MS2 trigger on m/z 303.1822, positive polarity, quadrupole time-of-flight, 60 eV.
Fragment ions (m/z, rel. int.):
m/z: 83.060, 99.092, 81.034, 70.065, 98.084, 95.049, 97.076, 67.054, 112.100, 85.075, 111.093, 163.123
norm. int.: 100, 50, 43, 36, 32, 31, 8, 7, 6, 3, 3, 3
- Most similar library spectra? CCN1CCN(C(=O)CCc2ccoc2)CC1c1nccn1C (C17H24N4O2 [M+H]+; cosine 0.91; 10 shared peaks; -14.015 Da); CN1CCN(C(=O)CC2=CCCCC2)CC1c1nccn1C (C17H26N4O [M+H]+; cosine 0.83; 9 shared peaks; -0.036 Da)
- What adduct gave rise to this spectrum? [M+H]+
- Monoisotopic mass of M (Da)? 302.1743
- Neutral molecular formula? C16H22N4O2
- Fragmentation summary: 99.092 C5H11N2+, 83.060 C4H7N2+, 81.034 C5H5O+
- Which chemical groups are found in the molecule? amide; tertiary amine; piperazine; furan; imidazole
- What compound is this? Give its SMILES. CN1CCN(C(=O)CCc2ccoc2)CC1c1nccn1C
